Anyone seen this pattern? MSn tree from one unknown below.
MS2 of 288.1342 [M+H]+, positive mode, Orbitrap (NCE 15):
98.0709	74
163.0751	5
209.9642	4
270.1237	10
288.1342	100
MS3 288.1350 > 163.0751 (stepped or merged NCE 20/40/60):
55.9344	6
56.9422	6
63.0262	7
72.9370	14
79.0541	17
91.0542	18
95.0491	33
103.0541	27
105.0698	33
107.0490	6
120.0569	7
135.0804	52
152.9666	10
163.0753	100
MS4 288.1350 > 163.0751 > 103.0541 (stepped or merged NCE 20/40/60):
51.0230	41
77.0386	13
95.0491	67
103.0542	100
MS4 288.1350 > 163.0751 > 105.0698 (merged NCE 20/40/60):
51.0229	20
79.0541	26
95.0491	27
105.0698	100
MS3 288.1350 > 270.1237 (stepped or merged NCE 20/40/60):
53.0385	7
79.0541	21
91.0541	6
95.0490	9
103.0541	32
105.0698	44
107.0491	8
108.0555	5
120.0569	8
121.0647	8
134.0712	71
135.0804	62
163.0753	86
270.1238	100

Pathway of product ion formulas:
C15H18N3O3+ -(C5H7N3O)-> C10H11O2+ -(C2H4O2)-> C8H7+
C15H18N3O3+ -(C5H7N3O)-> C10H11O2+ -(C2H2O2)-> C8H9+
C15H18N3O3+ -(H2O)-> C15H16N3O2+
Molecular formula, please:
C15H17N3O3
Q: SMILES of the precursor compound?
COc1ccc2c(c1)CC(C(=O)Nc1cc(C)[nH]n1)CO2
